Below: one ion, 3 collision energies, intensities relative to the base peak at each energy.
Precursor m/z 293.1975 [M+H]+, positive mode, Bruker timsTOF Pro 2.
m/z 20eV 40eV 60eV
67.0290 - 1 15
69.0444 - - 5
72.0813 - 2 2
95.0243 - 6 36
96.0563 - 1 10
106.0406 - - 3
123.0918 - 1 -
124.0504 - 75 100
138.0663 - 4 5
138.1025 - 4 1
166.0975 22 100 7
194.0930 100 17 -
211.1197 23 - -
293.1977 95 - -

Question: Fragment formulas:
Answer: 211.1197 C9H15N4O2+; 194.0930 C9H12N3O2+; 166.0975 C8H12N3O+; 95.0243 C4H3N2O+; 67.0290 C3H3N2+
Question: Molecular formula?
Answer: C15H24N4O2
Question: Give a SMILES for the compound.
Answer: CCCN(CC(N)=O)c1cncc(OCC2CCCC2)n1
Question: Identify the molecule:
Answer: 2-{[6-(cyclopentylmethoxy)pyrazin-2-yl](propyl)amino}acetamide
